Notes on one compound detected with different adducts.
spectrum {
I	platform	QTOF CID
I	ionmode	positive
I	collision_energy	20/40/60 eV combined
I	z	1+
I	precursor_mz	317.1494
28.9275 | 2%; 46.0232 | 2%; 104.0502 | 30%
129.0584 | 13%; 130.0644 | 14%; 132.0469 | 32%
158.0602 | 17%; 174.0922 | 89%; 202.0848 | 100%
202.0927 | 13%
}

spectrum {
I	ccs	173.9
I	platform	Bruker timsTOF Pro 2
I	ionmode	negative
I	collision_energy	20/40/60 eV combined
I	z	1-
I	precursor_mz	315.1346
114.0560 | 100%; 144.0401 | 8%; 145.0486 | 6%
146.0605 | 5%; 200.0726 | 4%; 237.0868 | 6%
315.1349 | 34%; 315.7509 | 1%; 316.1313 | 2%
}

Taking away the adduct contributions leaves 316.1421 from 317.1494 as [M+H]+, 316.1419 from 315.1346 as [M-H]-.
1. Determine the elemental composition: C17H20N2O4
2. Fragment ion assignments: from the [M+H]+ precursor, 174.0922 C11H12NO+, 158.0602 C10H8NO+, 132.0469 C8H6NO+, 130.0644 C9H8N+, 104.0502 C7H6N+
3. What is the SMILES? c1cccc2c1NC(=O)C(CCC(=O)N1CCCC1C(=O)O)C2
4. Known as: (2R)-1-[3-(2-oxo-1,2,3,4-tetrahydroquinolin-3-yl)propanoyl]pyrrolidine-2-carboxylic acid
